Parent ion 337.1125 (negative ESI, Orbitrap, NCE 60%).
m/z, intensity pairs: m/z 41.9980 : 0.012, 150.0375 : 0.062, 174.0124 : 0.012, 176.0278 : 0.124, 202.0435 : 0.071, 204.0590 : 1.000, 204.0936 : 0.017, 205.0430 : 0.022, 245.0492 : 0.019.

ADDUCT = [M-H]-
FORMULA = C18H18N4OS
SMILES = Cc1ccccc1C(=O)NNc1ncnc2sc3c(c12)CCCC3
